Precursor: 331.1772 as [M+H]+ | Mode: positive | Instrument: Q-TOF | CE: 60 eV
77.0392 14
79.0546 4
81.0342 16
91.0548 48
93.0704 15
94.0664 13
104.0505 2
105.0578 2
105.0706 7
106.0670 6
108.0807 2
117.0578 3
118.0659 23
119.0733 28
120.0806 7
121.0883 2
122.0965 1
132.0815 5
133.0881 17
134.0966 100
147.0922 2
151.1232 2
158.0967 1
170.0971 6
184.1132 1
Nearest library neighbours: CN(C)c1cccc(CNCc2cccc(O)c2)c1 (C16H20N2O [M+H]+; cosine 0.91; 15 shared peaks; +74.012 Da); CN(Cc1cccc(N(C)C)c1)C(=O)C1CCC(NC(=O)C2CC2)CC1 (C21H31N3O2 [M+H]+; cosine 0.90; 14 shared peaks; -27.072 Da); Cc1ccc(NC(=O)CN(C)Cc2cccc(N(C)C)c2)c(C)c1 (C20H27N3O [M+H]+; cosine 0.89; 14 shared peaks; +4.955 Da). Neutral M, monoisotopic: 330.1692. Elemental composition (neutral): C17H22N4O3. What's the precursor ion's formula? C17H23N4O3+. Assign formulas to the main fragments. 134.0966 C9H12N+, 119.0733 C8H9N+, 118.0659 C8H8N+, 91.0548 C7H7+, 81.0342 C5H5O+. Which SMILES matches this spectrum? CN(C)c1cccc(CNC(=O)CNC(=O)NCc2ccco2)c1.
